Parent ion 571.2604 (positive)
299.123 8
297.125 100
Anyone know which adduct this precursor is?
[2M+Na]+
Which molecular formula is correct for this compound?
C12H22N2O3S
Instrument:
Bruker timsTOF Pro 2
Which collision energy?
40 eV
Collision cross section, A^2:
228.1
